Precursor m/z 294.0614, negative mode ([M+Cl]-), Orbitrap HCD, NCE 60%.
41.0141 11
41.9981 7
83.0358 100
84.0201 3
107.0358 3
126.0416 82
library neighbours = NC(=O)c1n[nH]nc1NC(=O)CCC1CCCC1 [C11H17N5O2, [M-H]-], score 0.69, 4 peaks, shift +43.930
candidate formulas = C8H13N5O5 (+1.3 ppm), C6H15F2N5O2S (+2.1 ppm), C11H18ClN3S (+3.9 ppm), C9H9N9O (-3.9 ppm); 9 CHNOPSFCl formulas within 5 ppm
formula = C8H13N5O5
fragments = 126.0416 C3H4N5O-, 83.0358 C2H3N4-, 41.9981 CNO-
name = 6-Amino-5-azacytidine
smiles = Nc1nc(N)n(C2OC(CO)C(O)C2O)c(=O)n1
